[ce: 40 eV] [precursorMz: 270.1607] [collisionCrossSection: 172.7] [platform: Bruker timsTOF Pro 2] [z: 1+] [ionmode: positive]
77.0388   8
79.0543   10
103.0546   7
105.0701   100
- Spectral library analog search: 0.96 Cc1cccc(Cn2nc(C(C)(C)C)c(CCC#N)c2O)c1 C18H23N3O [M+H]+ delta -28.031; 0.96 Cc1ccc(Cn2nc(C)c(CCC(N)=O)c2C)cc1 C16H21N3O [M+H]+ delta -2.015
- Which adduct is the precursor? [M+H]+
- Possible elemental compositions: C13H20FN3O2 (-2.0 ppm), C16H19N3O (+2.3 ppm), C15H24ClNO (-4.5 ppm); 11 CHNOPSFCl formulas within 10 ppm
- Best-fit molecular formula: C16H19N3O
- Parent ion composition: C16H20N3O+
- Assign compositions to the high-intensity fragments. 105.0701 C8H9+; 103.0546 C8H7+; 79.0543 C6H7+; 77.0388 C6H5+
- Number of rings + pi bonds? 9
- Elucidated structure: Cc1ccc(CNc2oc(CC(C)C)nc2C#N)cc1
